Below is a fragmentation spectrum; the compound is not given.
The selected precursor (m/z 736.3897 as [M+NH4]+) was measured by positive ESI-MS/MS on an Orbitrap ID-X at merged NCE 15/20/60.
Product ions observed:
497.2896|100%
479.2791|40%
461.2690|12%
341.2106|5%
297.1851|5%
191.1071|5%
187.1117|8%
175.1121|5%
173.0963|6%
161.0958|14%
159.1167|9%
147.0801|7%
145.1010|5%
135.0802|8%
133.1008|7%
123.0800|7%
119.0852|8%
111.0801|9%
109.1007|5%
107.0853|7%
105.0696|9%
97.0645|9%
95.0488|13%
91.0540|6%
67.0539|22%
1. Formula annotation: C38H54O13
2. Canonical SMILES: C(=CC(=O)C(C)(O)C1C(O)CC2(C)C3CC=C4C(C=C(OC5OC(CO)C(O)C(O)C5O)C(=O)C4(C)C)C3(C)C(=O)CC12C)C(C)(C)OC(C)=O
3. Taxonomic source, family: Cucurbitaceae
